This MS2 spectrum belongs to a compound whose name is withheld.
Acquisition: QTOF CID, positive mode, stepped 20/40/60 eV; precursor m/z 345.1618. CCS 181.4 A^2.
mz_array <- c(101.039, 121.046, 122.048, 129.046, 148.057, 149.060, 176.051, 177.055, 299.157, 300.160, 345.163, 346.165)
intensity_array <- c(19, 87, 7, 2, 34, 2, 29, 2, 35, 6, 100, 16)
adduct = [M+H]+
neutral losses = CH2O2 (formic acid (or H2O + CO)) to 299.157
formula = C19H21FN2O3
groups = carboxylic acid, tertiary amine, benzene ring, pyrrolidine, aryl fluoride
smiles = O=C(O)C1CC2CCCCC2N1Cc1coc(-c2cccc(F)c2)n1
